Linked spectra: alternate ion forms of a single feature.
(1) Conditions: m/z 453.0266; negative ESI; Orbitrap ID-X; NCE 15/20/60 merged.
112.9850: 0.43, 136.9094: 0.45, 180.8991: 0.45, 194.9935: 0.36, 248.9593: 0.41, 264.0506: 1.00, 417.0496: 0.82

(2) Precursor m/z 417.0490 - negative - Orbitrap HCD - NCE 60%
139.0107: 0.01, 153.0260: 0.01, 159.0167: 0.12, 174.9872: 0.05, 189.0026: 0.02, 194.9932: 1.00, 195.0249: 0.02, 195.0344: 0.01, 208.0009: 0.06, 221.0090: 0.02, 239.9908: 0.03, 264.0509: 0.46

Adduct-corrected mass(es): 418.0572 from 453.0266 as [M+Cl]-, 418.0563 from 417.0490 as [M-H]-.
Give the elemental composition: C17H15Cl2F3N4O
Give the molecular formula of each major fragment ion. from the [M-H]- precursor, 264.0509 C10H10ClF3N3-; 194.9932 C6H3ClF3N2-; 174.9872 C6H2ClF2N2-; 159.0167 C6H2F3N2-
Structure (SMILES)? O=C(Nc1cccc(Cl)c1)N1CCN(c2ncc(C(F)(F)F)cc2Cl)CC1
Identify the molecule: 4-[3-CHLORO-5-(TRIFLUOROMETHYL)PYRIDIN-2-YL]-N-(3-CHLOROPHENYL)PIPERAZINE-1-CARBOXAMIDE
